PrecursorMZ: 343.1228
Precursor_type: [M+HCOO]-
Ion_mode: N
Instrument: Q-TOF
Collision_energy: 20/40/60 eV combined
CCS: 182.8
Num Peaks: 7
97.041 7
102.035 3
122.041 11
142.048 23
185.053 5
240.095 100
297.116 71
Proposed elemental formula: C13H16F2N4O2
Q: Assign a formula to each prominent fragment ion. 297.116 C13H15F2N4O2-; 240.095 C11H12F2N3O-; 185.053 C8H7F2N2O-; 142.048 C7H6F2N-; 122.041 C7H5FN-; 97.041 C4H5N2O-
What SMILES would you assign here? CNC(=O)NC1CN(C(=O)c2ccc(C(C)(F)F)nc2)C1
